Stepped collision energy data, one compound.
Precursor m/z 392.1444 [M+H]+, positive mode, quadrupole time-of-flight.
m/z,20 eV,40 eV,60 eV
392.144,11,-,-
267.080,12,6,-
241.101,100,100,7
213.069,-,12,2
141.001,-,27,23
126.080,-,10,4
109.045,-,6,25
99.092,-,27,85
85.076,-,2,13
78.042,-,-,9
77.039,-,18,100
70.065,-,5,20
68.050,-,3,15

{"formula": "C19H22FN3O3S", "smiles": "O=C(NCc1cccc(F)c1)N1CCCN(S(=O)(=O)c2ccccc2)CC1", "name": "4-(benzenesulfonyl)-N-[(3-fluorophenyl)methyl]-1,4-diazepane-1-carboxamide"}
